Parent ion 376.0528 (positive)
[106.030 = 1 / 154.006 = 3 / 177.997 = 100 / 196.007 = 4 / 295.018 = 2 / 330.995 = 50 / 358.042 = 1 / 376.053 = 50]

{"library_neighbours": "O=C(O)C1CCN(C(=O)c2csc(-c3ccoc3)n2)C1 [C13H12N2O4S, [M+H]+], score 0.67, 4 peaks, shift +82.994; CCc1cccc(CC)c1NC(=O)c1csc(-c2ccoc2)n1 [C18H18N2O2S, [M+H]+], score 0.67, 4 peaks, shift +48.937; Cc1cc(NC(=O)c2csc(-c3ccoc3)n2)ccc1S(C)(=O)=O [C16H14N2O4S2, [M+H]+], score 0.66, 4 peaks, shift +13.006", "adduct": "[M+H]+", "formula": "C17H14ClN3O3S", "precursor_ion": "C17H15ClN3O3S+", "fragments": "330.995 C15H8ClN2O3S+, 177.997 C8H4NO2S+, 154.006 C7H5ClNO+", "rdbe": "12", "smiles": "CN(C)C(=O)c1ccc(Cl)c(NC(=O)c2csc(-c3ccco3)n2)c1", "instrument": "Bruker timsTOF Pro 2", "collision_energy": "20 eV", "ccs": "189.5"}
